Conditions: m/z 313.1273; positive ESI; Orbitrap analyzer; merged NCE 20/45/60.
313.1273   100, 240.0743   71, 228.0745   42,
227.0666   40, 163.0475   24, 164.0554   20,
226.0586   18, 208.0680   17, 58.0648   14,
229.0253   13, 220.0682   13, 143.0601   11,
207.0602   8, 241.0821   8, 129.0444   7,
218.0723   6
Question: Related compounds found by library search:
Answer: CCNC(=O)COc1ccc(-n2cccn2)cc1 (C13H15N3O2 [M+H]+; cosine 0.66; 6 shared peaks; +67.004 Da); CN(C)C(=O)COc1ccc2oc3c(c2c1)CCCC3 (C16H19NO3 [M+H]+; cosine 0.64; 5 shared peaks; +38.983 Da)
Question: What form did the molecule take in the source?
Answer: [M+H]+
Question: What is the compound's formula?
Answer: C14H15F3N4O
Question: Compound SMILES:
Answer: CCNC(=O)CN(C)c1nc(C(F)(F)F)nc2ccccc12
